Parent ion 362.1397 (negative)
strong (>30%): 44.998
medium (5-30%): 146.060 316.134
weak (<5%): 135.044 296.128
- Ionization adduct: [M+HCOO]-
- Formulas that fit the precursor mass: C16H20ClN5 (+2.4 ppm), C12H25ClFNO5 (+3.1 ppm), C16H19F4NO (+3.8 ppm), C18H20FNO3 (-3.9 ppm), C9H22F2N5O3P (-4.2 ppm); 21 CHNOPSFCl formulas within 5 ppm
- Candidate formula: C18H20FNO3
- Which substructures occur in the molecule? amide, alcohol, benzene ring, furan, aryl fluoride
- Report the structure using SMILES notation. C1(O)(CNC(=O)CCc2ccccc2F)CCCc2occc21
- Instrument: Orbitrap ID-X
- Which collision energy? NCE 15/20/60 merged
